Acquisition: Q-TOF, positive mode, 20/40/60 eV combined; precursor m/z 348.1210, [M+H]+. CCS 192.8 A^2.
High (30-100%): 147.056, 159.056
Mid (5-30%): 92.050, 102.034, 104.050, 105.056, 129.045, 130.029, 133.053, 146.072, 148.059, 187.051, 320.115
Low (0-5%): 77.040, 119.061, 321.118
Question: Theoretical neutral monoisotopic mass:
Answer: 347.1131
Question: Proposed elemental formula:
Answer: C17H13N7O2
Question: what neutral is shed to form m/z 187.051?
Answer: C7H7N5
Question: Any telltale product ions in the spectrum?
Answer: 77.040 = phenyl
Question: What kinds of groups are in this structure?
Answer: amide; benzene ring; pyrimidine
Question: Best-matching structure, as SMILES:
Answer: O=C(Cn1cnc2ccccc2c1=O)Nc1ccc(-n2cnnn2)cc1
